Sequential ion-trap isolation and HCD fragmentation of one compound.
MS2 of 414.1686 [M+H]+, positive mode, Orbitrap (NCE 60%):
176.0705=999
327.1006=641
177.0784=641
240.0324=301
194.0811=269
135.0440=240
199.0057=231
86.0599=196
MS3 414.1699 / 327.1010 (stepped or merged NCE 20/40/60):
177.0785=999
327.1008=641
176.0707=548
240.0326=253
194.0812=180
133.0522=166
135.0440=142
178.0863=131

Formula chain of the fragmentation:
C18H28N3O6S+, minus C4H9NO gives C14H19N2O5S+
MolecularFormula:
C18H27N3O6S
Structure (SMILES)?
COc1ccc(S(=O)(=O)N2CCOCC2)cc1C(=O)NCCN1CCOCC1
